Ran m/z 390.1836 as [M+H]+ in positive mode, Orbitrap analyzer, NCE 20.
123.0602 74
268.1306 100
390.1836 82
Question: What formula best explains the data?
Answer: C21H20FN7
Question: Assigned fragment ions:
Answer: 268.1306 C13H14N7+, 123.0602 C8H8F+
Question: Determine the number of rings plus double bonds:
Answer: 15
Question: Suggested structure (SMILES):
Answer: CC(Nc1cc(-c2cnn(C)c2)cc(Nc2cnccn2)n1)c1ccc(F)cc1
Question: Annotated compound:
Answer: ilginatinib
